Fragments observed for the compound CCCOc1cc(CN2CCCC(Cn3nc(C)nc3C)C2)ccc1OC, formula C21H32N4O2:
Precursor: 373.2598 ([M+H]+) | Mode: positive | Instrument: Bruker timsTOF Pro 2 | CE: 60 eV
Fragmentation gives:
big peaks (above 30% of base peak): 137.060 [C8H9O2+]
mid-size peaks (5-30%): 91.055 [C7H7+]	122.035	174.129 [C12H16N+]	179.107 [C11H15O2+]
small peaks (below 5%): 109.065 [C7H9O+]
CCS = 254.3
